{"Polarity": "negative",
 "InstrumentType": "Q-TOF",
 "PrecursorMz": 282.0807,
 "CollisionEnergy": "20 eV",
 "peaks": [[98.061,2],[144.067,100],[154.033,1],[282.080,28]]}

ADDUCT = [M-H]-
FORMULA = C13H17NO4S
RDBE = 6
SMILES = Cc1ccc(CC(=O)N2CCC(O)(C(=O)O)CC2)s1
